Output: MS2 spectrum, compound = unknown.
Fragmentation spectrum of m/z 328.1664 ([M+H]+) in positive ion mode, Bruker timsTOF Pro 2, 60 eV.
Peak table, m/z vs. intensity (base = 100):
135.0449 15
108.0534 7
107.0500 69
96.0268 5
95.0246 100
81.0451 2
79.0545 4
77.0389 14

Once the [M+H]+ adduct is accounted for, M = 328.1664 - 1.0073 = 327.1591 Da.
Formula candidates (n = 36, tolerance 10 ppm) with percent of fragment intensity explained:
C15H22FN3O4 -1.0 ppm, 98%
C18H21N3O3 +2.5 ppm, 98%
C12H22N7O2P +5.7 ppm, 98%
C11H18FN9O2 +7.3 ppm, 98%
Tied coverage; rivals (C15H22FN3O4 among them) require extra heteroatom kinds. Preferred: C18H21N3O3, +2.5 ppm, RDBE 10.
Fragments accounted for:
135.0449 C8H7O2+, loss of C10H15N3O
107.0500 C7H7O+, loss of C11H15N3O2
95.0246 C4H3N2O+, loss of C14H19NO2
79.0545 C6H7+, loss of C12H15N3O3
77.0389 C6H5+, loss of C12H17N3O3; phenyl
Fragment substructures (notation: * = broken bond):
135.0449 *Cc1ccc(C(=O)O)cc1
107.0500 *C(=O)c1ccc(*)cc1
95.0246 *C(=O)c1ccn(*)n1
79.0545 *c1ccc(*)cc1
Best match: CN(Cc1ccc(C(=O)O)cc1)C(=O)c1ccn(C2CCCC2)n1 [C18H21N3O3]
